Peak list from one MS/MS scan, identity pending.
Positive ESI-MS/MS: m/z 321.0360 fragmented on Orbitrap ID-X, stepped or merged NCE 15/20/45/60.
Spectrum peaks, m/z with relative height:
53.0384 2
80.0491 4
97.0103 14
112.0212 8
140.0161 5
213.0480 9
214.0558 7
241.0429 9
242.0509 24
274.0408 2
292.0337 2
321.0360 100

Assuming [M+H]+, subtracting the adduct gives 321.0360 - 1.0073 = 320.0287 Da for the neutral.
Q: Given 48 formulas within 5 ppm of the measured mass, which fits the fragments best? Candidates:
C13H14ClFO4S +0.6 ppm, 80%
C14H12N2O3S2 -0.7 ppm, 100%
C8H11F3N2O6S -0.8 ppm, 100%
Fragment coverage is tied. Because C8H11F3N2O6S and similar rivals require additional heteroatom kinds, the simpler C14H12N2O3S2 is chosen (-0.7 ppm; RDBE 10).
Peak-by-peak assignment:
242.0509 C13H10N2OS+, loss of CH3O2S
241.0429 C13H9N2OS+, loss of CH4O2S
214.0558 C12H10N2S+, loss of C2H3O3S
213.0480 C12H9N2S+, loss of C2H4O3S
140.0161 C6H6NOS+, loss of C8H7NO2S
112.0212 C5H6NS+, loss of C9H7NO3S
97.0103 C5H5S+, loss of C9H8N2O3S
The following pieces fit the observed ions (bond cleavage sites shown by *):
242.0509 *c1ccc(Nc2nc(-c3ccoc3)cs2)cc1
241.0429 *c1ccc(Nc2nc(-c3ccoc3)cs2)cc1
It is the C14H12N2O3S2 compound drawn as CS(=O)(=O)c1ccc(Nc2nc(-c3ccoc3)cs2)cc1.
